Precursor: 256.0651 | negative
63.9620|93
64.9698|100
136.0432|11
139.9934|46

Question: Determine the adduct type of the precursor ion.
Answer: [M-H]-
Question: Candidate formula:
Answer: C11H15NO4S
Question: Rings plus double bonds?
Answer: 5
Question: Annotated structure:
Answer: CCN(CC)S(=O)(=O)c1ccc(C(=O)O)cc1
Question: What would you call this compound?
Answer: Etebenecid
Question: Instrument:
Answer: Orbitrap ID-X
Question: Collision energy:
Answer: NCE 60%
